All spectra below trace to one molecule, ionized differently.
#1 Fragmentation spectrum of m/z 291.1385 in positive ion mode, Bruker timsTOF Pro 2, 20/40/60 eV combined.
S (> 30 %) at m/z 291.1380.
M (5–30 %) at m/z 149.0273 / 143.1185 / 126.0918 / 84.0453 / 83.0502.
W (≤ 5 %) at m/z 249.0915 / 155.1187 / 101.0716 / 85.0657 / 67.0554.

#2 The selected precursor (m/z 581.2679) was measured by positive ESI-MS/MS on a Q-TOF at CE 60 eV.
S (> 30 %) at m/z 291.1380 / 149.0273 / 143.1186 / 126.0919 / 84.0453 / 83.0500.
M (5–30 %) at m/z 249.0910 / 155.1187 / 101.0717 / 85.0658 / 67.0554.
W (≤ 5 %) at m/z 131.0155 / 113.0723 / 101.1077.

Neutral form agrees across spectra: 290.1312 from 291.1385 as [M+H]+, 290.1303 from 581.2679 as [2M+H]+.
Q: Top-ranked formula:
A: C12H22N2O4S
Q: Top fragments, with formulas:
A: from the [M+H]+ precursor, 149.0273 C5H9O3S+, 143.1185 C7H15N2O+, 126.0918 C7H12NO+, 84.0453 C4H6NO+, 83.0502 C5H7O+
Q: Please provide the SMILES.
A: S(=O)(=O)(CC1CCOC1)NC1CC(=O)N(C(C)C)C1
